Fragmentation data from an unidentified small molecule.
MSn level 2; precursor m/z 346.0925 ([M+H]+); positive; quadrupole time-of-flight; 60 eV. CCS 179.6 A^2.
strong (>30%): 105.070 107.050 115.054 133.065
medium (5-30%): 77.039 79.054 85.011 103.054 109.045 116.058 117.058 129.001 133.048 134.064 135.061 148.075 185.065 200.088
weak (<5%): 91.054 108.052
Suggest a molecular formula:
C15H17F2NO4S
Top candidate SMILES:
O=C(NC1CC1c1ccc(OC(F)F)cc1)C1CCS(=O)(=O)C1
